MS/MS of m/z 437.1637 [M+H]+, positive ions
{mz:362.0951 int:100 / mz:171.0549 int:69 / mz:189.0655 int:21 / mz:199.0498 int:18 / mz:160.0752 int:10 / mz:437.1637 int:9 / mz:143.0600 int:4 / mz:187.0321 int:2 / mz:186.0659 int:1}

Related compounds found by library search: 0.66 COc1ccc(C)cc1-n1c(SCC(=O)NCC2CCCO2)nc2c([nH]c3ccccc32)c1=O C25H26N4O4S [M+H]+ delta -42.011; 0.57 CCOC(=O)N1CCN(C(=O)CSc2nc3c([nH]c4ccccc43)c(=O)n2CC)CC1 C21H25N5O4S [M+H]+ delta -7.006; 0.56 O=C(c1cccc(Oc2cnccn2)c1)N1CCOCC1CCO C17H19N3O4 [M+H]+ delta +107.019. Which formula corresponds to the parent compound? C23H24N4O3S. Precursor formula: C23H25N4O3S+. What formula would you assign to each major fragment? 362.0951 C20H16N3O2S+. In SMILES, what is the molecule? COCCNC(=O)CSc1nc2c([nH]c3ccccc32)c(=O)n1-c1cccc(C)c1C. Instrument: Orbitrap ID-X. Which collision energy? stepped or merged NCE 15/20/30/60.
